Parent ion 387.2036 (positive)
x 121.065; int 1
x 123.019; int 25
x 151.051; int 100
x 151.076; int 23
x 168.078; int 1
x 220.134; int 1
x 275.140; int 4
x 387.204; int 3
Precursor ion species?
[M+H]+
Which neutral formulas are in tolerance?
C14H32Cl2N6O2 (-0.1 ppm), C20H26N4O4 (+2.4 ppm), C14H31ClN4O6 (+8.1 ppm), C10H30N10O2S2 (-8.1 ppm), C18H33F3OS2 (+9.9 ppm); 79 CHNOPSFCl formulas within 10 ppm
Which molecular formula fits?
C20H26N4O4
Key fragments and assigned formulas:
151.076 C9H11O2+; 151.051 C7H7N2O2+; 123.019 C5H3N2O2+
Candidate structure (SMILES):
COc1cc(CN2CCC(NC(=O)c3cnn4c3OCCC4)C2)cc(OC)c1
Which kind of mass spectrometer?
Bruker timsTOF Pro 2
Collision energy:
40 eV
Collision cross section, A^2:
199.8
